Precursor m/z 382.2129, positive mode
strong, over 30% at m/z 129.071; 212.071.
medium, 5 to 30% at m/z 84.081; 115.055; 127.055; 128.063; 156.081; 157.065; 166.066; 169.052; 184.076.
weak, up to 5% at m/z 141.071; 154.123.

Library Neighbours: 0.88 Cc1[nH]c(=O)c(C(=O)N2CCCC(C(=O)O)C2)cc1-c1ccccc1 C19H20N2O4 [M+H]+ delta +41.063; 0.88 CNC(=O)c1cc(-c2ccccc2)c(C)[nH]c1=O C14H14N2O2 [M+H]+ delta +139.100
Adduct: [M+H]+
Candidate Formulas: C22H27N3O3 (+1.0 ppm), C17H30F3N3OS (-1.4 ppm), C20H32NO4P (-3.3 ppm), C16H32ClN3O5 (+6.8 ppm), C15H32N3O6P (+7.2 ppm); 50 CHNOPSFCl formulas within 10 ppm
Formula: C22H27N3O3
Smiles: CCCC(=O)NC1CCCN(C(=O)c2cc(-c3ccccc3)c(C)[nH]c2=O)C1
Instrument: Bruker timsTOF Pro 2
Collision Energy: 60 eV
Ccs: 191.2
